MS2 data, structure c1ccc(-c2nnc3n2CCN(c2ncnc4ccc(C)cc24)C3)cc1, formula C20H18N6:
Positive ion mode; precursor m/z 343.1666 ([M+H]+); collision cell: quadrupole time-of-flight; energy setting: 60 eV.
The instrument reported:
77.0387,15(C6H5+) 89.0391,3 103.0547,5 104.0497,100 116.0499,7
142.0657,4 143.0610,23(C9H7N2+) 158.0725,6(C9H8N3+) 159.0919,19 170.0715,4(C10H8N3+)
184.0869,7(C11H10N3+) 186.1032,8(C11H12N3+)
Ion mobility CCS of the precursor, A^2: 185.2
